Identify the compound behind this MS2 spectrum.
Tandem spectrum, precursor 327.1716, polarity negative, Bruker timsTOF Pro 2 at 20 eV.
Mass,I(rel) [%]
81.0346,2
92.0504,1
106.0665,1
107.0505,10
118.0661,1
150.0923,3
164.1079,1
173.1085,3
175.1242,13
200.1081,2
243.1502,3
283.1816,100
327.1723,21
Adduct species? [M-H]-
Enter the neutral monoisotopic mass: 328.1787
Precursor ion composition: C19H23N2O3-
Which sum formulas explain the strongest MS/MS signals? 283.1816 C18H23N2O-; 243.1502 C15H19N2O-; 175.1242 C11H15N2-; 107.0505 C7H7O-
Annotation, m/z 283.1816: C18H23N2O-
What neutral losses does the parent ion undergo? CO2 (carbon dioxide) to 283.1816
Based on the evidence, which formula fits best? C19H24N2O3
Index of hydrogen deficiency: 9
Present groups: carboxylic acid; tertiary amine; aniline nitrogen; benzene ring; piperazine; furan
In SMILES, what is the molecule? Cc1cc(C(C)N2CCN(c3ccccc3)C(C)C2)oc1C(=O)O
